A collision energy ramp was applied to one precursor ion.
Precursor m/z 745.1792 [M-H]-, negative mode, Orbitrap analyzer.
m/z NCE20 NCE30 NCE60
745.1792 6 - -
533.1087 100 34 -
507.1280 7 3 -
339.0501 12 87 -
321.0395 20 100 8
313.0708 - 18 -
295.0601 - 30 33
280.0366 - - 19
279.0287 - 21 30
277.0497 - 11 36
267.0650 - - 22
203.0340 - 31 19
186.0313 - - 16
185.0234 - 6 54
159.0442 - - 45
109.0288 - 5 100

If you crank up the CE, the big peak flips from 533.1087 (C28H21O11-) to 109.0288 (C6H5O2-).
Write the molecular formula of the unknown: C38H34O16
Class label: Phenylpropanoids and polyketides > 2-arylbenzofuran flavonoids
Candidate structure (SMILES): COC(=O)C(Cc1ccc(O)c(O)c1)OC(=O)C=Cc1ccc(O)c2c1C(C(=O)OC(Cc1ccc(O)c(O)c1)C(=O)OC)C(c1ccc(O)c(O)c1)O2
Identified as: Dimethyl lithospermate B
Known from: Salvia przewalskii, Cynoglossum stylosum
